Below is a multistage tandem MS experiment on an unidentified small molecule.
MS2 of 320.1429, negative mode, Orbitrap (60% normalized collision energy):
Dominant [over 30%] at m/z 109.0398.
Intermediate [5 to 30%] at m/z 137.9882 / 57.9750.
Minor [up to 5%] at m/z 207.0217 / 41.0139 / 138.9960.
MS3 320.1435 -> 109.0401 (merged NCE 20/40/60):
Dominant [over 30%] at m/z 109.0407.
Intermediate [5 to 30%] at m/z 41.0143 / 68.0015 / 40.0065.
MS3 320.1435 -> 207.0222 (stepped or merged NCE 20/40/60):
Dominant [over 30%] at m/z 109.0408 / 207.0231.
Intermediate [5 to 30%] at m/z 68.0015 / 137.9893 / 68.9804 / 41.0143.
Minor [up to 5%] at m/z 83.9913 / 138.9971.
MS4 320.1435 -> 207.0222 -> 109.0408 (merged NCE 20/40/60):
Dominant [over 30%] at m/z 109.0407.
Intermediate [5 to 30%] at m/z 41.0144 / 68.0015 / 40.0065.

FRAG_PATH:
C16H22N3O2S- -(C7H15N)-> C9H7N2O2S-
Adduct: [M-H]-
Formula: C16H23N3O2S
Smiles: CCC1CCCCN1C(=O)Cc1csc(NC(=O)C2CC2)n1
